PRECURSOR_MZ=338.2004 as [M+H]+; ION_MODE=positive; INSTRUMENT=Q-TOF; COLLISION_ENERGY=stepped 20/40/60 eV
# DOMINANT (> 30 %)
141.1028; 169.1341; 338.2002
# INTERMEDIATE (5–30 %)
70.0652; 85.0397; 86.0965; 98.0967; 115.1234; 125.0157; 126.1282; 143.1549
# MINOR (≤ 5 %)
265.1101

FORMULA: C18H28ClN3O
SMILES: CCN(CC)C1CCN(C(=O)NCCCc2cccc(Cl)c2)C1
